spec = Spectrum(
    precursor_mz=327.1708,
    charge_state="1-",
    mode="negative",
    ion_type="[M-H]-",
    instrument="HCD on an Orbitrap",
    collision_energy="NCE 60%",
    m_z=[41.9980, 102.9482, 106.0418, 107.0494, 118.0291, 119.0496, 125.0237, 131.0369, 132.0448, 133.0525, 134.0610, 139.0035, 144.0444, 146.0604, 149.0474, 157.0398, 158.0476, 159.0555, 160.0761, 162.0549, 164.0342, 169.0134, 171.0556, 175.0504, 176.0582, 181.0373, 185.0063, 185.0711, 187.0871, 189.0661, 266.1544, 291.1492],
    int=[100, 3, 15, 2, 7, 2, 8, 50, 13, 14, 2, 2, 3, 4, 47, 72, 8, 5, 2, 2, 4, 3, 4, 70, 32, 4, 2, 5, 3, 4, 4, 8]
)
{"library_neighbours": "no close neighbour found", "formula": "C19H24N2O3", "diagnostic_ions": "41.9980 = cyanate", "class": "Benzene and substituted derivatives / Benzoic acids and derivatives", "smiles": "CC(CCc1ccccc1)NCC(O)c1ccc(O)c(C(N)=O)c1", "name": "labetalol"}
